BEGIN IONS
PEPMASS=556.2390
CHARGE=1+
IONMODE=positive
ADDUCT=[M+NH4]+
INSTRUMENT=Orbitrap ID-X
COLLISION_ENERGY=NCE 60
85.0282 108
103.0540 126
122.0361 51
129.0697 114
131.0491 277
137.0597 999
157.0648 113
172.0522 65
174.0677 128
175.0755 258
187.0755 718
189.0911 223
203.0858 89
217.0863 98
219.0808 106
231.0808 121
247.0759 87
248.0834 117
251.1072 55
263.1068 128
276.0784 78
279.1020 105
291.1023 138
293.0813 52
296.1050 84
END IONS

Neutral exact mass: 538.2050
Determine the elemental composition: C26H34O12
Fragment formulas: 187.0755 C12H11O2+; 137.0597 C8H9O2+; 131.0491 C9H7O+
